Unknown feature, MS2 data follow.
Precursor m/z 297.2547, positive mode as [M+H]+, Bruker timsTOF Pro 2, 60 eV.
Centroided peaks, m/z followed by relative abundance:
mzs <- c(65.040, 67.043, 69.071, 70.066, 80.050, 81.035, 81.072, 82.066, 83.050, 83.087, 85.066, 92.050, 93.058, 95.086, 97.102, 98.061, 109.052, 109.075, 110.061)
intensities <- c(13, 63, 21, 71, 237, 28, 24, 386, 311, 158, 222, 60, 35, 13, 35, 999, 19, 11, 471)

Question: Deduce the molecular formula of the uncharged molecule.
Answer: C17H32N2O2
Question: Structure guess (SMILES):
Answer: COC1(C(=O)NC(C)CCC2CCCCC2)CCNCC1
